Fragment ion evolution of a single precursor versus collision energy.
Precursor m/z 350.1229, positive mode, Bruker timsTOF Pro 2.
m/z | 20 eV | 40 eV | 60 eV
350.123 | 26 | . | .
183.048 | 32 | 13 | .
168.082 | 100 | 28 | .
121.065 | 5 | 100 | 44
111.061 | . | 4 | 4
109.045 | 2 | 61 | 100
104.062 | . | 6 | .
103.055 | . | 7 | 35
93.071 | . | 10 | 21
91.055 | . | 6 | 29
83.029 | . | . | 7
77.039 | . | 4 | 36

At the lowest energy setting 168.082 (C9H11FNO+) is the base peak; at the highest, 109.045 (C7H6F+) is.
Question: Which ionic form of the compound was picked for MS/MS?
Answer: [M+H]+
Question: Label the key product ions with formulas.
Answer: 183.048 C9H11O2S+; 168.082 C9H11FNO+; 109.045 C7H6F+; 103.055 C8H7+; 91.055 C7H7+; 77.039 C6H5+
Question: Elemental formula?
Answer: C18H20FNO3S
Question: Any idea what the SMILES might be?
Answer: CC(c1ccc(S(C)(=O)=O)cc1)N(C)C(=O)Cc1cccc(F)c1
